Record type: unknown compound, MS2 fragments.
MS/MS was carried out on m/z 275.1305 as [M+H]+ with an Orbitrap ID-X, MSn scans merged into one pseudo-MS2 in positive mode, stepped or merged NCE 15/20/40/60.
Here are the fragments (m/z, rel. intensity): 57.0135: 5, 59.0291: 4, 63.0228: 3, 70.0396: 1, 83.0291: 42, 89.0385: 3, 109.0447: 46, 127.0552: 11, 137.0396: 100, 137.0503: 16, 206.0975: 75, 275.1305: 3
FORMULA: C14H15FN4O
SMILES: Cc1cc(C(=O)NC2CC(n3cncn3)C2)ccc1F
